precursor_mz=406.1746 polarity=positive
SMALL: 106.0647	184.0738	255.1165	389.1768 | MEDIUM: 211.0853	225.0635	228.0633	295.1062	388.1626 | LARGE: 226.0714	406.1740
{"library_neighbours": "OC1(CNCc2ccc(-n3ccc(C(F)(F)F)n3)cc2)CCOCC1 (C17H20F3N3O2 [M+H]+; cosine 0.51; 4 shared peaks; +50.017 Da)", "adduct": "[M+Na]+", "formula": "C21H25N3O4", "fragments": "388.1626 C21H23N3NaO3+, 295.1062 C15H16N2NaO3+, 228.0633 C11H11NNaO3+, 226.0714 C11H11N2NaO2+, 225.0635 C11H10N2NaO2+, 211.0853 C11H12N2NaO+, 184.0738 C10H11NNaO+, 106.0647 C7H8N+", "smiles": "CCNC(=O)c1ccc(CNC(=O)C2CCCCN2C(=O)c2ccco2)cc1", "instrument": "Bruker timsTOF Pro 2", "collision_energy": "40 eV", "ccs": "190.7"}
